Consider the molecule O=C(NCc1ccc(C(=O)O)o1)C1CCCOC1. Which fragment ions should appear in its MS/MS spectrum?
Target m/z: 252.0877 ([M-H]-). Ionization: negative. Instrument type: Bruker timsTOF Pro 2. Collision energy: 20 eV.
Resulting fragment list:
96.0452 999 C5H6NO-
128.0723 158 C6H10NO2-
150.0924 36 C9H12NO-
208.0997 68 C11H14NO3-
CCS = 167.2
